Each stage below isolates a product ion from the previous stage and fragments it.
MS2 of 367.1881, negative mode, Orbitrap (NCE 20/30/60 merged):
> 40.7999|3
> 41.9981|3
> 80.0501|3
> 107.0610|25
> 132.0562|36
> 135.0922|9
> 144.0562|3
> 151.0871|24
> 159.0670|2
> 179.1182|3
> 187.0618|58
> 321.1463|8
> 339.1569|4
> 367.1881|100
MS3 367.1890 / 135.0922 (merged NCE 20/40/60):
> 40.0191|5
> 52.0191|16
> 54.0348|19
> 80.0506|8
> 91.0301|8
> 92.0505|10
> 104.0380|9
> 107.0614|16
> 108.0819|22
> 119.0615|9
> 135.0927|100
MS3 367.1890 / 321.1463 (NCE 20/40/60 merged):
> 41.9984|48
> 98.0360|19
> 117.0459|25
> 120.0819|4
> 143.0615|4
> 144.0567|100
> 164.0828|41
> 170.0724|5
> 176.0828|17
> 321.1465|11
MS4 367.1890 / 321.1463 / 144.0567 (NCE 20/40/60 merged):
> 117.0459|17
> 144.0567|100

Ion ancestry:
C19H23N6O2-, minus C11H12N4O2 gives C8H11N2-
C19H23N6O2-, minus C2H6O gives C17H17N6O-, minus C9H11N3O gives C8H6N3-
Adduct	[M-H]-
Formula	C19H24N6O2
Smiles	CCn1nc2c(c1C(=O)NCc1nnc3ccc(C)cn13)CC(C)OC2C
